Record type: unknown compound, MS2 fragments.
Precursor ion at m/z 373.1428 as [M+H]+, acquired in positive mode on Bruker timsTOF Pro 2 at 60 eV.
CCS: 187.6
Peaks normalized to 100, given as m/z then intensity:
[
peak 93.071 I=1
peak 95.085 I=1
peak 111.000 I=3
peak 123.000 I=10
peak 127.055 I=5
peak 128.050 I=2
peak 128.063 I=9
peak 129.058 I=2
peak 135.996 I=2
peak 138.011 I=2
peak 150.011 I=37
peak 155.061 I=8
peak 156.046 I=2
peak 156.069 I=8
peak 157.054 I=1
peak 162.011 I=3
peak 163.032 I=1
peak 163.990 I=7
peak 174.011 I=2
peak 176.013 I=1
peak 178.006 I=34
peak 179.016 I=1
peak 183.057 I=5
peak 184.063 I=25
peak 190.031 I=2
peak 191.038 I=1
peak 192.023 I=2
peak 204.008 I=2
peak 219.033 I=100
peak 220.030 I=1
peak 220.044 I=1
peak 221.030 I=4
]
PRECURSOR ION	C19H22ClN4O2+
FORMULA	C19H21ClN4O2
RDBE	11
SMILES	Cn1cc(C(=O)NC2CCC(=O)NC2C2CC2)c(-c2ccccc2Cl)n1
